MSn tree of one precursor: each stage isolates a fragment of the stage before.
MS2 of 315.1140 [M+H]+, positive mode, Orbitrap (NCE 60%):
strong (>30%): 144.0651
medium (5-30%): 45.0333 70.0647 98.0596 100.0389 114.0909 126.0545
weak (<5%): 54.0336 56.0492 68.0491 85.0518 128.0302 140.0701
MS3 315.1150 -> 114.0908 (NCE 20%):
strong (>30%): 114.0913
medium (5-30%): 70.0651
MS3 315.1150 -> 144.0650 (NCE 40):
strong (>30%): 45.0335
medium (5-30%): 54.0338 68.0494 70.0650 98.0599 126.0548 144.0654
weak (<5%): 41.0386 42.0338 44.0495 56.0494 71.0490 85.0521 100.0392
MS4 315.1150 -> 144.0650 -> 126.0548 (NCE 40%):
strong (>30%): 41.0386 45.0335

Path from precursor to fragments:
C14H17F2N2O4+ -(C8H5F2NO3)-> C6H12NO+
C14H17F2N2O4+ -(C8H7F2NO)-> C6H10NO3+ -(H2O)-> C6H8NO2+
Formula: C14H16F2N2O4. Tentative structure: O=C(CC(C(=O)O)N1CCOCC1)Nc1ccc(F)cc1F.
